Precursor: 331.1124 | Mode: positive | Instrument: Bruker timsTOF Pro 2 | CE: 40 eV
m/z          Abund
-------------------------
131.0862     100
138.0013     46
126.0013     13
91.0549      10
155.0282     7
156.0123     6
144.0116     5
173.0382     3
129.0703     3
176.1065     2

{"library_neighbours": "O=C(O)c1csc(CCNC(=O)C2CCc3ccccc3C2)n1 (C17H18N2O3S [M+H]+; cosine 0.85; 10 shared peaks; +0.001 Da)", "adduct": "[M+H]+", "neutral_mass": "330.1038", "formula": "C17H18N2O3S", "diagnostic_ions": "91.0549 = benzyl/tropylium", "groups": "carboxylic acid, amide, benzene ring, thiazole", "smiles": "O=C(O)c1csc(CCNC(=O)C2CCCc3ccccc32)n1", "name": "2-{2-[(1,2,3,4-tetrahydronaphthalen-1-yl)formamido]ethyl}-1,3-thiazole-4-carboxylic acid"}
